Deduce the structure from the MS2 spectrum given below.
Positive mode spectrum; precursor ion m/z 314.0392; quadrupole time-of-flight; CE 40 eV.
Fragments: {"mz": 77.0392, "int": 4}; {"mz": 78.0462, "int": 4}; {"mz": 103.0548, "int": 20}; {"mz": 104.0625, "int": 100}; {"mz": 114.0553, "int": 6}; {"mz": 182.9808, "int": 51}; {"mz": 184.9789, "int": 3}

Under [M+H]+, neutral M equals 314.0392 - 1.0073 = 313.0319 Da.
The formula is C13H16BrNO3 (+1.8 ppm, RDBE 6).
Annotated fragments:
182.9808 C8H8Br+, loss of C5H9NO3
114.0553 C5H8NO2+, loss of C8H9BrO
104.0625 C8H8+, loss of C5H9BrNO3
103.0548 C8H7+, loss of C5H10BrNO3
78.0462 C6H6+, loss of C7H11BrNO3
Rough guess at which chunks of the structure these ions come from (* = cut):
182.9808 *C(C)c1ccccc1Br
114.0553 *C(=O)C(C)C(=O)N(*)C
104.0625 *c1ccccc1C(*)C
103.0548 *c1ccccc1C(*)C
Assigned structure CC(C(=O)O)C(=O)N(C)C(C)c1ccccc1Br; molecular formula C13H16BrNO3.
